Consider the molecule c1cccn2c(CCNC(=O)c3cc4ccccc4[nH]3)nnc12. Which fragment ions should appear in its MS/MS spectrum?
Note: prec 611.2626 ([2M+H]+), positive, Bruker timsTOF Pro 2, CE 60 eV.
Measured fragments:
133.065  2
134.072  8 (C7H8N3+)
144.045  34 (C9H6NO+)
146.071  29 (C8H8N3+)
163.098  100 (C8H11N4+)
189.079  23
306.138  2
